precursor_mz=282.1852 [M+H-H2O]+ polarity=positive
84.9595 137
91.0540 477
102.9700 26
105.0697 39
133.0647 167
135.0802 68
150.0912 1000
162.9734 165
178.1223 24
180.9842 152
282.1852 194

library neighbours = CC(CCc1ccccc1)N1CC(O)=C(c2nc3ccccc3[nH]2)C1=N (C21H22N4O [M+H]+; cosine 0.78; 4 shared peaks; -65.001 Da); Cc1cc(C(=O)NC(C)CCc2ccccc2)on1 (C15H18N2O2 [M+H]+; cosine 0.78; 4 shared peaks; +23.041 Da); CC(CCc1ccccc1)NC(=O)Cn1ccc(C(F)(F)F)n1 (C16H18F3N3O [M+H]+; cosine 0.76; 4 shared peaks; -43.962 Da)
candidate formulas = C19H25NO2 (-0.1 ppm), C14H28F3NS (-3.2 ppm), C16H26FNO3 (-4.0 ppm); 9 CHNOPSFCl formulas within 5 ppm
formula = C19H25NO2
class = Phenylpropanes
smiles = CC(CCc1ccccc1)NC(C)C(O)c1ccc(O)cc1
name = Lopac-N-153
instrument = Orbitrap ID-X
collision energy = 30% (normalized)
